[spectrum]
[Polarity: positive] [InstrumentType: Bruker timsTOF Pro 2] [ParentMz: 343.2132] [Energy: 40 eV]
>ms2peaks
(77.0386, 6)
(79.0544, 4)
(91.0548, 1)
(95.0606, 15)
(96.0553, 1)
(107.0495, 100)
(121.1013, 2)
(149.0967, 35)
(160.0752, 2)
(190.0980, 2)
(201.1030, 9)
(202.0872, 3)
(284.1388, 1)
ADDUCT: [M+H]+
PRECURSOR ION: C19H27N4O2+
FORMULA: C19H26N4O2
GROUPS: lactam, secondary amine, benzene ring, pyrazole
SMILES: CC(C)Oc1cccc(CNC2CCC(=O)NC2c2ccnn2C)c1
